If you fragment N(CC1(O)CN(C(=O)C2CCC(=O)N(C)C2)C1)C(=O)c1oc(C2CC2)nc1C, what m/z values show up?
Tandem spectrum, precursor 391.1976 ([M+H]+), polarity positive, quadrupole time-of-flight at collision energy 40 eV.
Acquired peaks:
150.0559	100	C8H8NO2+
122.0607	47	C7H8NO+
182.0821	24	C9H12NO3+
167.0823	22	C8H11N2O2+
94.0655	13	C6H8N+
154.0873	13	C8H12NO2+
163.0874	11	C9H11N2O+
348.1550	9	C17H22N3O5+
CCS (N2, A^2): 195.2
